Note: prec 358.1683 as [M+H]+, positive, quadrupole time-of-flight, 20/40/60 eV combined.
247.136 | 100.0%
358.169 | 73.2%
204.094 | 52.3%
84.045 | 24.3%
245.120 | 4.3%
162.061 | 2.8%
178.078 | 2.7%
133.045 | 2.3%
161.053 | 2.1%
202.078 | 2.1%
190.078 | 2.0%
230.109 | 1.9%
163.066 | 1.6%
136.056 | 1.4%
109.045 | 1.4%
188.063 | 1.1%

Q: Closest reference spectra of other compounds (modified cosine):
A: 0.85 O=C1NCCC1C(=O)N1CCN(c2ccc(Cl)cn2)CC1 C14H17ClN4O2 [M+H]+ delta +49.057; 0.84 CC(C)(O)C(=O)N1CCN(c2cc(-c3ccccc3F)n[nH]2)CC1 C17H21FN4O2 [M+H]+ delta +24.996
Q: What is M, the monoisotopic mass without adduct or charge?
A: 357.1601
Q: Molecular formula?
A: C18H20FN5O2
Q: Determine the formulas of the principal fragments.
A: 84.045 C4H6NO+
Q: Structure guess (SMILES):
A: O=C1CCC(C(=O)N2CCN(c3cc(-c4ccccc4F)n[nH]3)CC2)N1
